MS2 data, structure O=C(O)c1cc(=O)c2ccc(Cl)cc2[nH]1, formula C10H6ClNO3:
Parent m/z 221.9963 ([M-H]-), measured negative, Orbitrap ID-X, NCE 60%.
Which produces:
high (above 30% of base peak):
142.0294
mid (5-30%):
114.0345, 178.0059
